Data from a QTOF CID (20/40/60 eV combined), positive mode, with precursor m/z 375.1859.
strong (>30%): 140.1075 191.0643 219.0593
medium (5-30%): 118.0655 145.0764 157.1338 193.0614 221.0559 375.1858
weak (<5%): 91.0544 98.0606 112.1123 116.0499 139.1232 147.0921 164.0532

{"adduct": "[M+H]+", "formula": "C19H26N4O2S", "rdbe": "9", "smiles": "Cc1nc(SCC(=O)NCCN2CCCCCC2=O)c(C#N)c(C)c1C", "name": "2-[(3-cyano-4,5,6-trimethylpyridin-2-yl)sulfanyl]-N-[2-(2-oxoazepan-1-yl)ethyl]acetamide"}
